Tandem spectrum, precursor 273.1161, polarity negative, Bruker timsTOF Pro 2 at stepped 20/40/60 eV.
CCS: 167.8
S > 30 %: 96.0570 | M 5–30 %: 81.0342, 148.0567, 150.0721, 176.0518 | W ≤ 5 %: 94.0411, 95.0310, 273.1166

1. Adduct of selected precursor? [M-H]-
2. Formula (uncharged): C14H15FN4O
3. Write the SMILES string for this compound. c1cc(NC(=O)NC2CC2c2ccc(F)cc2)n(C)n1
